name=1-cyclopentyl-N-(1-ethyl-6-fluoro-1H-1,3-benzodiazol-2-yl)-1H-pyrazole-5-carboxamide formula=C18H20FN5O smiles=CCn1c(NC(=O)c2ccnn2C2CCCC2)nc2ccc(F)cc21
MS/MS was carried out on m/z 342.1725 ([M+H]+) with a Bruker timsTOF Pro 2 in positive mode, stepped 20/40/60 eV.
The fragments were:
m/z,intensité,attribution
69.0452,31,C3H5N2+
95.0247,999,C4H3N2O+
105.0454,46,
150.0467,29,C7H5FN3+
151.0545,25,
152.0626,108,C7H7FN3+
163.0873,85,C9H11N2O+
178.0418,142,C8H5FN3O+
180.0939,352,C9H11FN3+
181.0903,63,
188.0627,35,C10H7FN3+
206.0731,298,C10H9FN3O+
256.0989,21,C13H11FN5+
274.1104,598,C13H13FN5O+
342.1732,768,C18H21FN5O+
